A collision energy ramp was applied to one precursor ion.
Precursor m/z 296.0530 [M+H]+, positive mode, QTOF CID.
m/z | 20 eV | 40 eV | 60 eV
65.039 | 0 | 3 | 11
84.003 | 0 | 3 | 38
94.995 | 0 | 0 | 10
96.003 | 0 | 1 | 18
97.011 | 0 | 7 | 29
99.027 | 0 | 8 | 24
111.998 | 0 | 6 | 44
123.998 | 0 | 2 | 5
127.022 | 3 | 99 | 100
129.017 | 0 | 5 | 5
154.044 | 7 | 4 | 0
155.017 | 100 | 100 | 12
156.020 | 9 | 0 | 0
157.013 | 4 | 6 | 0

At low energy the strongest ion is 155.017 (C7H7O2S+), but at high energy 127.022 (C6H7OS+) outgrows it.
Assigned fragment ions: 155.017 C7H7O2S+; 127.022 C6H7OS+; 111.998 C3H2N3S+; 99.027 C5H7S+; 97.011 C5H5S+; 96.003 C5H4S+; 84.003 C4H4S+. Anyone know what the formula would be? C12H13N3O2S2. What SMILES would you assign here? COC(=O)c1ccc(CSc2nnc(C3CC3)[nH]2)s1.
